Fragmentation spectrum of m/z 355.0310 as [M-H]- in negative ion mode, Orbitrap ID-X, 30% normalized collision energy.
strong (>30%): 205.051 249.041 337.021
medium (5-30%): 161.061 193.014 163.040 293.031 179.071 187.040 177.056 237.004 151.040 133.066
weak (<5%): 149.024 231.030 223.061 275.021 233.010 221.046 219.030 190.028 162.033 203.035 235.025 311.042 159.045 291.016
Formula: C14H12O11
Name: (2R)-2-[(3S)-3-carboxy-5,6,7-trihydroxy-1-oxo-3,4-dihydro-1H-2-benzopyran-4-yl]butanedioic acid
Smiles: O=C(O)CC(C(=O)O)C1c2c(cc(O)c(O)c2O)C(=O)OC1C(=O)O
